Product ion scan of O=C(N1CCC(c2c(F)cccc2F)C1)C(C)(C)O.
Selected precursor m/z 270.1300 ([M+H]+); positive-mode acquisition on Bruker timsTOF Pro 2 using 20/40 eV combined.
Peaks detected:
| m/z (Th) | relative abundance [%] |
| ---: | ---: |
| 252.118 | 21 |
| 224.123 | 100 |
| 183.083 | 32 |
| 142.067 | 40 |
| 127.034 | 43 |
CCS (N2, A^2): 154.2
